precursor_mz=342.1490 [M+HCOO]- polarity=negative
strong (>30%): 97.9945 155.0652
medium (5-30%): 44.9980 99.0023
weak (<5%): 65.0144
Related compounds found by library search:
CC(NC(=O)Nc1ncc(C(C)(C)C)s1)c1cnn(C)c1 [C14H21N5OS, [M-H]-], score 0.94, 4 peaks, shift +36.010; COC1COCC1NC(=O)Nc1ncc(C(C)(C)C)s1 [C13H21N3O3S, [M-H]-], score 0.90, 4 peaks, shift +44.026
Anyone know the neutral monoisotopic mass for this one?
297.1511
What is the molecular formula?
C14H23N3O2S
What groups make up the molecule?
alcohol; urea; thiazole
Structure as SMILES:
N(C(=O)NC1CC(O)C1(C)C)c1ncc(C(C)(C)C)s1
Compound:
1-(5-tert-butyl-1,3-thiazol-2-yl)-3-(3-hydroxy-2,2-dimethylcyclobutyl)urea
Instrument:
Orbitrap ID-X
Energy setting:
NCE 60
